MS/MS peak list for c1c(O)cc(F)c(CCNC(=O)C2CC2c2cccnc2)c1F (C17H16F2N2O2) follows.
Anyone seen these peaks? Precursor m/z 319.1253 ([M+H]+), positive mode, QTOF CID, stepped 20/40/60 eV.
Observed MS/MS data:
strong (above 30% of base peak) at m/z 319.126 [C17H17F2N2O2+], 118.066 [C8H8N+].
medium (5-30%) at m/z 146.061 [C9H8NO+], 157.046 [C8H7F2O+], 117.058 [C8H7N+], 91.054 [C7H7+], 109.045 [C7H6F+], 120.080 [C8H10N+], 127.035 [C7H5F2+].
weak (below 5%) at m/z 129.051 [C7H7F2+], 128.050 [C9H6N+], 137.040, 163.086 [C9H11N2O+].
